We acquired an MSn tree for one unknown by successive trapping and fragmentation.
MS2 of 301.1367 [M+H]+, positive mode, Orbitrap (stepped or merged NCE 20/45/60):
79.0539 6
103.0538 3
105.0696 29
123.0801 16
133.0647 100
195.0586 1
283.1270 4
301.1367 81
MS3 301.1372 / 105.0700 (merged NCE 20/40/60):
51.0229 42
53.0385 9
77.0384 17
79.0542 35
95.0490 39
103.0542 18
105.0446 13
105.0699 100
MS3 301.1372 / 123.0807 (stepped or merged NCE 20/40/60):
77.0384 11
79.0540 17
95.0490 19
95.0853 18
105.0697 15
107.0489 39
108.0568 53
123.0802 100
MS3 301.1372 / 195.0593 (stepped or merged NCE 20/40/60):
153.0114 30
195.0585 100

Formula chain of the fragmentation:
C17H21N2OS+, minus C9H12N2OS gives C8H9+
C17H21N2OS+, minus C8H10 gives C9H11N2OS+
Question: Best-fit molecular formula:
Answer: C17H20N2OS
Question: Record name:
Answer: 3,5-dimethyl-N-(6-methyl-4,5,6,7-tetrahydro-1,3-benzothiazol-2-yl)benzamide
Question: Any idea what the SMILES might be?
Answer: Cc1cc(C)cc(C(=O)Nc2nc3c(s2)CC(C)CC3)c1
